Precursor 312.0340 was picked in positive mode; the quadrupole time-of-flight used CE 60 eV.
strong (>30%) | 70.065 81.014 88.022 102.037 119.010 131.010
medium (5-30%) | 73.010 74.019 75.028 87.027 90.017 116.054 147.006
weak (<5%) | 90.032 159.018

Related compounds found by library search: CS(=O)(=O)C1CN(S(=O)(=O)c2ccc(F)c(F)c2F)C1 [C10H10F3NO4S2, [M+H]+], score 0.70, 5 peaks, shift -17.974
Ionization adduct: [M+H]+
So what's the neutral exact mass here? 311.0262
What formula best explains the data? C11H12F3NO2S2
Which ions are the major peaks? 131.010 C6H2F3+; 116.054 C5H10NS+; 102.037 C4H8NS+; 88.022 C3H6NS+; 87.027 C4H7S+; 75.028 C3H7S+; 73.010 C3H5S+; 70.065 C4H8N+
Structure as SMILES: CC1CN(S(=O)(=O)c2cc(F)c(F)cc2F)CCS1
What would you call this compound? 2-methyl-4-(2,4,5-trifluorobenzenesulfonyl)thiomorpholine
